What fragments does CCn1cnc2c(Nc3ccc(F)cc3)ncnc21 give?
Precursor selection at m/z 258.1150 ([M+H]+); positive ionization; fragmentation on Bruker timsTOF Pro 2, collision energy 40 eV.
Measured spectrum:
TALL: 230.085 [C11H9FN5+]
MEDIUM: 94.041; 111.049 [C6H6FN+]; 119.036 [C5H3N4+]; 137.052; 203.073; 210.078 [C11H8N5+]; 213.058 [C11H6FN4+]; 258.116 [C13H13FN5+]
SHORT: 95.030 [C6H4F+]; 112.056 [C6H7FN+]; 122.041; 149.052; 156.057; 159.037; 183.067; 186.047; 228.068 [C11H7FN5+]
CCS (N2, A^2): 157.3
